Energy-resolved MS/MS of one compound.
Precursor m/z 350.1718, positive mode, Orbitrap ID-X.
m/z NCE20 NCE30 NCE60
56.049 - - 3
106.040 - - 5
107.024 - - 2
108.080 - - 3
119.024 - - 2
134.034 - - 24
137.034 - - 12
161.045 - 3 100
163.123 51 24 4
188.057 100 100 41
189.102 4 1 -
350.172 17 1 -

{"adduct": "[M+H]+", "fragments": "188.057 C8H6N5O+; 163.123 C10H15N2+; 134.034 C6H4N3O+", "formula": "C18H19N7O", "smiles": "O=C(Nc1ccc(-n2nccn2)nc1)N1CCC(c2cccnc2)CC1"}
